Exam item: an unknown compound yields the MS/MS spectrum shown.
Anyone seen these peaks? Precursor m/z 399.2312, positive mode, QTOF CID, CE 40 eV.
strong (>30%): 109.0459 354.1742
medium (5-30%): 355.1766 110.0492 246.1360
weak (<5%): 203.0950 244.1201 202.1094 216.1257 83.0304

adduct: [M+H]+
neutral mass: 398.2230
precursor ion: C21H28FN6O+
fragments: 354.1742 C19H21FN5O+, 246.1360 C12H16N5O+, 244.1201 C12H14N5O+, 109.0459 C7H6F+
neutral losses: C2H7N (dimethylamine or ethylamine) to 354.1742
diagnostic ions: 109.0459 = fluorobenzyl
formula: C21H27FN6O
rdbe: 11
groups: amide, tertiary amine, benzene ring, pyrazole, aryl fluoride
smiles: Cc1nn(C)c(C)c1-c1cc(C(=O)N(CCN(C)C)Cc2ccc(F)cc2)[nH]n1
